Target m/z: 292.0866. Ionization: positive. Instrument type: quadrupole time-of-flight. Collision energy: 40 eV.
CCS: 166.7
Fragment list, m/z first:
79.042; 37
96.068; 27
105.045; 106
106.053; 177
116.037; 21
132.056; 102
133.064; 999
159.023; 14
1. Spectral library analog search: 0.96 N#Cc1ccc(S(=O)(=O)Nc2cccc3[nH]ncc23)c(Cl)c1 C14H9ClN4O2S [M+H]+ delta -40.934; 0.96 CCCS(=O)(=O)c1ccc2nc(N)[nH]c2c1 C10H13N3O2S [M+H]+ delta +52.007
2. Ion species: [M+H]+
3. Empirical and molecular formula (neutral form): C12H13N5O2S
4. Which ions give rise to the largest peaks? 132.056 C7H6N3+; 79.042 C5H5N+
5. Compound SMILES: c1(S(=O)(=O)Nc2cccc3[nH]ncc23)cn(C)nc1C
6. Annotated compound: N-(1H-indazol-4-yl)-1,3-dimethyl-1H-pyrazole-4-sulfonamide
